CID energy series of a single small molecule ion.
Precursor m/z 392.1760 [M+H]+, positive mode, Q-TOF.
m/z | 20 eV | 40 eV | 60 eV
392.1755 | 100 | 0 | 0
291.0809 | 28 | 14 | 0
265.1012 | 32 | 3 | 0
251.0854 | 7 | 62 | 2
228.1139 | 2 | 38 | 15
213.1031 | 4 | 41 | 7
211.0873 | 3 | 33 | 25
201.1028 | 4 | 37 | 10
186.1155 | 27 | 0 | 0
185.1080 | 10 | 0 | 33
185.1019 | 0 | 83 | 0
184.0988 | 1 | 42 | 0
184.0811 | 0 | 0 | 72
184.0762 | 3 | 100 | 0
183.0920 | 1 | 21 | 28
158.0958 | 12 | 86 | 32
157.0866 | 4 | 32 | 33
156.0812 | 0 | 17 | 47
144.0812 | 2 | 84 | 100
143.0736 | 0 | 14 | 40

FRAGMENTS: 228.1139 C13H14N3O+, 211.0873 C13H11N2O+, 183.0920 C12H11N2+
FORMULA: C18H25N5O3S
SMILES: CCC(C)NC(=O)c1nnn(-c2cccc3c2CCN(S(C)(=O)=O)C3)c1C
